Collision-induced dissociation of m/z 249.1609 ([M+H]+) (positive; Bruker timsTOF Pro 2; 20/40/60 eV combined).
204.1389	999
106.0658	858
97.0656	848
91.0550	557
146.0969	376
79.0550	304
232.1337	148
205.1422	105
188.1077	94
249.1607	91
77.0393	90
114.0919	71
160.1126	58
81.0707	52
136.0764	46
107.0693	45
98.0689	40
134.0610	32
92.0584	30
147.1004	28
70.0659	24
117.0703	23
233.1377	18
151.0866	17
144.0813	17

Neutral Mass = 248.1525
Formula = C14H20N2O2
Neutral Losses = CH3NO (formamide (or NH3 + CO)) to 204.1389
Smiles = CC1CC(NC(=O)C(N)c2ccccc2)CCO1
